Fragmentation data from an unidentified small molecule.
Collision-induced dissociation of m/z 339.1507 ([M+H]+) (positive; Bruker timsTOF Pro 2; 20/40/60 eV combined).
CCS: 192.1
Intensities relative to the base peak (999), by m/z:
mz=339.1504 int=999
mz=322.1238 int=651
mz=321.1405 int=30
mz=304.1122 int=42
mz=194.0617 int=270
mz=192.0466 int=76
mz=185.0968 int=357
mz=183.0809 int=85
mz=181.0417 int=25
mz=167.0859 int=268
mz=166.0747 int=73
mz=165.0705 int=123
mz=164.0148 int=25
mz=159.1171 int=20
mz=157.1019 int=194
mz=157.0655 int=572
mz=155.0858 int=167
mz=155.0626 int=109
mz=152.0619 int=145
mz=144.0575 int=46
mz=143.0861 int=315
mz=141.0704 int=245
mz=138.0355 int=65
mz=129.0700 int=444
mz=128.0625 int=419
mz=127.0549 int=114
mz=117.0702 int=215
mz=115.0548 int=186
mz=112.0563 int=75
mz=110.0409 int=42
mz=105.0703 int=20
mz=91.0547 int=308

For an [M+H]+ ion, the uncharged species has mass 339.1507 - 1.0073 = 338.1434 Da.
Mass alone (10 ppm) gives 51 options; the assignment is C20H19FN2O2, error +1.1 ppm, RDBE 12.
Given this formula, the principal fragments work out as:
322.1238 C20H17FNO2+, loss of ammonia (H3N)
194.0617 C10H9FNO2+, loss of C10H11N
167.0859 C13H11+, loss of C7H9FN2O2
141.0704 C11H9+, loss of C9H11FN2O2
129.0700 C10H9+, loss of C10H11FN2O2
128.0625 C10H8+, loss of C10H12FN2O2
91.0547 C7H7+, loss of C13H13FN2O2; benzyl/tropylium
Top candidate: N-(3-carbamoyl-4-fluorophenyl)-3',4'-dihydro-2'H-spiro[cyclopropane-1,1'-naphthalene]-3-carboxamide, C20H19FN2O2, SMILES NC(=O)c1cc(NC(=O)C2CC23CCCc2ccccc23)ccc1F
